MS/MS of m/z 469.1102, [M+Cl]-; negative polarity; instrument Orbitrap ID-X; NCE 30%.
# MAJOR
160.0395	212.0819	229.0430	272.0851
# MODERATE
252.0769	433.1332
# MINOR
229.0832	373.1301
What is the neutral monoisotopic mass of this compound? 434.1413. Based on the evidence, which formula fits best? C23H22N4O3S. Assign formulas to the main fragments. 433.1332 C23H21N4O3S-. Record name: N-PHENYL-6-({2-[2-(PHENYLFORMAMIDO)ACETAMIDO]ETHYL}SULFANYL)PYRIDINE-3-CARBOXAMIDE. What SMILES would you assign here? O=C(CNC(=O)c1ccccc1)NCCSc1ccc(C(=O)Nc2ccccc2)cn1.
